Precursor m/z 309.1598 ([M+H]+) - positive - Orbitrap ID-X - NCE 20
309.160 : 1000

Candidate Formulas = C19H20N2O2 (+0.1 ppm), C9H18F2N8O2 (+1.4 ppm), C16H21FN2O3 (-3.6 ppm); 13 CHNOPSFCl formulas within 5 ppm
Formula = C19H20N2O2
Precursor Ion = C19H21N2O2+
